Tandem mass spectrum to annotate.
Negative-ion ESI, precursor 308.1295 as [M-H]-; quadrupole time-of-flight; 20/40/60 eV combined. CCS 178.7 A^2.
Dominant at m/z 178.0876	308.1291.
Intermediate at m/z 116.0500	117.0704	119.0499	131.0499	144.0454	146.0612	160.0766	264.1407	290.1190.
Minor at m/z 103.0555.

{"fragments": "290.1190 C19H16NO2-; 264.1407 C18H18NO-; 178.0876 C10H12NO2-; 146.0612 C9H8NO-; 144.0454 C9H6NO-; 119.0499 C8H7O-; 117.0704 C9H9-; 116.0500 C8H6N-", "formula": "C19H19NO3", "groups": "carboxylic acid; amide; benzene ring", "smiles": "O=C(O)CCC(NC(=O)C1Cc2ccccc21)c1ccccc1"}
